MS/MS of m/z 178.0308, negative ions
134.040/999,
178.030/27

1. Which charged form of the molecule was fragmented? [M-H]-
2. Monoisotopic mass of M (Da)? 179.0383
3. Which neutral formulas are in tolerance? C9H6FNO2 (-1.0 ppm), C4H7ClFN5 (+3.8 ppm)
4. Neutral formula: C9H6FNO2
5. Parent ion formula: C9H5FNO2-
6. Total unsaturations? 7
7. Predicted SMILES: Fc1cccc2[nH]cc(C(=O)O)c12
8. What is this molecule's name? 4-FLUORO-1H-INDOLE-3-CARBOXYLIC ACID
9. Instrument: Orbitrap ID-X
10. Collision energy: 30% (normalized)
